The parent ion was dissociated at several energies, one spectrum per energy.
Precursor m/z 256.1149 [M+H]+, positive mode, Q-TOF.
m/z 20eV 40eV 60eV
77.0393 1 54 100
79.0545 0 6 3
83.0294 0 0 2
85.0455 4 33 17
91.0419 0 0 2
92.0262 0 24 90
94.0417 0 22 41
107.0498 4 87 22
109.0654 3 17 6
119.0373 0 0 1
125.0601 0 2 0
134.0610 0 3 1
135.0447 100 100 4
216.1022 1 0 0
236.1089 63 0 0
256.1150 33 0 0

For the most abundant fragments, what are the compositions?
236.1089 C13H15FNO2+; 135.0447 C8H7O2+; 94.0417 C6H6O+; 92.0262 C6H4O+; 85.0455 C5H6F+
Q: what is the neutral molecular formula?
C13H15F2NO2
Putative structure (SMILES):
COc1cccc(C(=O)NCC2CC(F)(F)C2)c1
